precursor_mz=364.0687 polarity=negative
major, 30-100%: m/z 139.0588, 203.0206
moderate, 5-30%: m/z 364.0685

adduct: [M-H]-
neutral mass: 365.0756
candidate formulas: C17H19NO4S2 (+1.2 ppm), C14H20FNO5S2 (-2.0 ppm), C18H7N9O (-3.8 ppm), C12H15Cl2F2N7 (+7.0 ppm), C17H16FNO5S (+7.3 ppm); 122 CHNOPSFCl formulas within 10 ppm
formula: C17H19NO4S2
fragments: 203.0206 C8H11O2S2-; 139.0588 C8H11S-
name: 1-[(5-tert-butylthiophen-2-yl)sulfonyl]-2,3-dihydro-1H-indole-2-carboxylic acid
smiles: CC(C)(C)c1ccc(S(=O)(=O)N2c3ccccc3CC2C(=O)O)s1
instrument: Bruker timsTOF Pro 2
collision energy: 20/40/60 eV combined
ccs: 186.4
